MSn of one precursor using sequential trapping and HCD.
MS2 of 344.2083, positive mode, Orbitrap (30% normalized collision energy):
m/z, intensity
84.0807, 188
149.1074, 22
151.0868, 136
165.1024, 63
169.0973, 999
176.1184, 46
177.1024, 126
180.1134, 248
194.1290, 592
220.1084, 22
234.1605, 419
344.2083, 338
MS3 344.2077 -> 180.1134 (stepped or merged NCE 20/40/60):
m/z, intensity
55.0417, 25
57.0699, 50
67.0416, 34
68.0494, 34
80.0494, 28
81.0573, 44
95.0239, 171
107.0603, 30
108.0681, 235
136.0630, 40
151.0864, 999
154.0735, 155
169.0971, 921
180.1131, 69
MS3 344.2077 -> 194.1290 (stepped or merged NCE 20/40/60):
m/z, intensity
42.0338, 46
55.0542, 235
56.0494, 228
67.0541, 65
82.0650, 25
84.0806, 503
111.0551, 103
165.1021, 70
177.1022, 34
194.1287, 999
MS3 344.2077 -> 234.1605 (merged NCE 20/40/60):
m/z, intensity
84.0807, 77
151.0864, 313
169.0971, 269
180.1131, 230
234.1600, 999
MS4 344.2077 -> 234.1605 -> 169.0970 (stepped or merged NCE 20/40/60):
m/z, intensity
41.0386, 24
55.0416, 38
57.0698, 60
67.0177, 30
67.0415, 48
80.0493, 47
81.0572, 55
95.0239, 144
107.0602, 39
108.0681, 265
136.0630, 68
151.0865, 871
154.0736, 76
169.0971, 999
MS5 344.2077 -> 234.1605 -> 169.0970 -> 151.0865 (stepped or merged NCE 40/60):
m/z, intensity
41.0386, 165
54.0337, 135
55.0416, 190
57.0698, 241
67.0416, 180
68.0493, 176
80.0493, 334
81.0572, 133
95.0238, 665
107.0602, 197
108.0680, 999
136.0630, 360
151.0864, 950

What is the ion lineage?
C18H26N5O2+ -(C9H12N2O)-> C9H14N3O+
C18H26N5O2+ -(C8H10N2O)-> C10H16N3O+
C18H26N5O2+ -(C5H6N2O)-> C13H20N3O+
Adduct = [M+H]+
Formula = C18H25N5O2
Smiles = Cc1ccc(OCC2CCN(C(=O)c3cc(C(C)(C)C)[nH]n3)C2)nn1
